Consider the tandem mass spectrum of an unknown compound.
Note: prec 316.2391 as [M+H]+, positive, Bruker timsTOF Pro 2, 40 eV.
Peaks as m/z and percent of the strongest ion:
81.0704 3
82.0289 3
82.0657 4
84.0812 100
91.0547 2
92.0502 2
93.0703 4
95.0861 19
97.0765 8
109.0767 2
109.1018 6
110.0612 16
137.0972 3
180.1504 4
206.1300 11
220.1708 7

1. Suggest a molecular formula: C19H29N3O
2. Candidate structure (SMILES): C1CCN(C(=O)CC(C2CC2)C2CC2)CC1n1nc(C)cc1C
